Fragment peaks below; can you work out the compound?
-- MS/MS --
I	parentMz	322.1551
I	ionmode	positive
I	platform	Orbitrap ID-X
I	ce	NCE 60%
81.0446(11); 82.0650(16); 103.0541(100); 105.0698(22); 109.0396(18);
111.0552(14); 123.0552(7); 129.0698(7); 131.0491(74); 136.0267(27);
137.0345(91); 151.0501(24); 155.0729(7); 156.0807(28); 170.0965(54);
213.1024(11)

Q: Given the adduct [M+H]+, what is the neutral mass? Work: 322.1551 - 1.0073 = 321.1478 Da.
17 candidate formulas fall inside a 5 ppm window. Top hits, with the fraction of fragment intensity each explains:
C19H19N3O2 +0.3 ppm, 100%
C9H17F2N9O2 +1.5 ppm, 85%
C16H20FN3O3 -3.3 ppm, 100%
Result: C19H19N3O2 (+0.3 ppm, RDBE 12). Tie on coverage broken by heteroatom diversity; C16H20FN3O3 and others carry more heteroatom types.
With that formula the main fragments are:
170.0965 C12H12N+, loss of C7H8N2O2
156.0807 C11H10N+, loss of C8H10N2O2
151.0501 C7H7N2O2+, loss of C12H13N
137.0345 C6H5N2O2+, loss of C13H15N
136.0267 C6H4N2O2+, loss of C13H16N
131.0491 C9H7O+, loss of C10H13N3O
109.0396 C5H5N2O+, loss of C14H15NO
105.0698 C8H9+, loss of C11H11N3O2
103.0541 C8H7+, loss of C11H13N3O2
Which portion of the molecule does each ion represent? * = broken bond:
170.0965 *CC(c1ccccc1)n1cccc1
156.0807 *C(c1ccccc1)n1cccc1
151.0501 *C(=O)Nc1cccnc1OC
137.0345 *Oc1ncccc1NC(*)=O
The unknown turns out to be N-(2-methoxypyridin-3-yl)-3-phenyl-3-(1H-pyrrol-1-yl)propanamide; its formula is C19H19N3O2 and its SMILES is COc1ncccc1NC(=O)CC(c1ccccc1)n1cccc1.
